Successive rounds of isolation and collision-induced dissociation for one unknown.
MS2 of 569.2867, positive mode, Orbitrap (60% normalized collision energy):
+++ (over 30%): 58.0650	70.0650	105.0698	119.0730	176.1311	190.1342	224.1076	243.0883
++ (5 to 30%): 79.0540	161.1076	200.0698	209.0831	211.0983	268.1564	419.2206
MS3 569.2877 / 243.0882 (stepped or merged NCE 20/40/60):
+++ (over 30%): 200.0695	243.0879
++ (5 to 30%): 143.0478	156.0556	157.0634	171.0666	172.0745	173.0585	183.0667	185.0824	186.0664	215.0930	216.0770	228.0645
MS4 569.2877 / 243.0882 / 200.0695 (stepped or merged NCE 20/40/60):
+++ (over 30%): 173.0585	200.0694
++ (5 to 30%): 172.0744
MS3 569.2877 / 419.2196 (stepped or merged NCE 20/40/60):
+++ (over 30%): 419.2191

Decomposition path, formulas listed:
C32H37N6O4+, minus C20H26N2O2 gives C12H11N4O2+
C32H37N6O4+, minus C9H10O2 gives C23H27N6O2+
ADDUCT: [M+H]+
FORMULA: C32H36N6O4
SMILES: c1(OC)ccc(N(C(=O)Oc2c(C)cccc2C)c2ccnc(Nc3ccc(N4CCN(C)CC4)cc3)n2)c(OC)c1
NAME: WH-4-023
